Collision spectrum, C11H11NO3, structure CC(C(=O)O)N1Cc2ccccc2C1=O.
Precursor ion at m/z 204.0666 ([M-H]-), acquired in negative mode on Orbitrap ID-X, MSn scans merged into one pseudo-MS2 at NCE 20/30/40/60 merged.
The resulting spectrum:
**30-100%** 41.998	144.045	160.076	204.066
**5-30%** 91.055	143.050	158.061
**0-5%** 116.050	133.066
